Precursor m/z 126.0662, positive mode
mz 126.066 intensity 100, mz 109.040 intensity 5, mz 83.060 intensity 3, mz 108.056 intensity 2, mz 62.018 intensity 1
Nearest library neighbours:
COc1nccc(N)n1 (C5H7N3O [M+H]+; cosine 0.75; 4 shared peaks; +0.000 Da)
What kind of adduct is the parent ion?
[M+H]+
What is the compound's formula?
C5H7N3O
Identify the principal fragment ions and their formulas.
109.040 C5H5N2O+, 83.060 C4H7N2+
How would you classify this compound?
Pyrimidines and pyrimidine derivatives
Biosynthetic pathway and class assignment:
Alkaloids; Pseudoalkaloids
Canonical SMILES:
Cc1cnc(=O)[nH]c1N
Proper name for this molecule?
5-Methylcytosine
List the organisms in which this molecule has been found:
Luffa aegyptiaca, Luffa acutangula, among others
Instrument:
Orbitrap ID-X
Collision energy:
NCE 20%
